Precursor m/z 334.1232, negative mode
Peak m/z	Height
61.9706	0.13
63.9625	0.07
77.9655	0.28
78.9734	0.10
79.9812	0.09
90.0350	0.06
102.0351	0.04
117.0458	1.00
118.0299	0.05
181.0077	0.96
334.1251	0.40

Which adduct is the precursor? [M-H]-
Candidate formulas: C16H21N3O3S (+0.3 ppm), C12H24ClF2NO5 (-1.9 ppm), C12H25F3NO2PS (+2.7 ppm), C9H24ClFN5O3P (+4.6 ppm); 31 CHNOPSFCl formulas within 5 ppm
What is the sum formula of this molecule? C16H21N3O3S
Annotate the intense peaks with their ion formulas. 181.0077 C7H5N2O2S-, 77.9655 NO2S-, 61.9706 NOS-
Candidate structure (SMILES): CCC1CCCCC1NC(=O)NS(=O)(=O)c1cccc(C#N)c1
Instrument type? Orbitrap ID-X, MSn scans merged into one pseudo-MS2
CE: NCE 20/30/40/60 merged
